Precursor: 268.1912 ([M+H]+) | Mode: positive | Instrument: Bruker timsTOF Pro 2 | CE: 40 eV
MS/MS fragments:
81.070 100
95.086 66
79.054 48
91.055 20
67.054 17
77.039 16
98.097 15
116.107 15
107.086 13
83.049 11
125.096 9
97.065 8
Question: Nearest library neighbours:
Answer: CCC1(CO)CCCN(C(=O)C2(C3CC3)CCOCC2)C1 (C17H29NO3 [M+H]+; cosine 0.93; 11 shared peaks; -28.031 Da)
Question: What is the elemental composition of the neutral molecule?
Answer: C15H25NO3
Question: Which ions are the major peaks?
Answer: 95.086 C7H11+; 81.070 C6H9+; 79.054 C6H7+
Question: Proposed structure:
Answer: O=C(N1CCCC(CO)C1)C1(C2CC2)CCOCC1
